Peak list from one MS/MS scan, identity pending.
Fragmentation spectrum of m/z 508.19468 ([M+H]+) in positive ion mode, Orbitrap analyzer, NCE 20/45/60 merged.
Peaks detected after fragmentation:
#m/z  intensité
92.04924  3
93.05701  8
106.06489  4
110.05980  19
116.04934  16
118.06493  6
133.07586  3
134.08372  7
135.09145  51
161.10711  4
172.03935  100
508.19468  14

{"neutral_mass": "507.1882", "precursor_ion": "C27H25F3N5O2+", "formula": "C27H24F3N5O2", "class": "Benzene and substituted derivatives / Anilides", "smiles": "c1cccnc1CN1CCN(c2ccc(C(F)(F)F)cc2NC(=O)c2ccc(-c3ccncc3)o2)CC1", "name": "SPHINX31"}
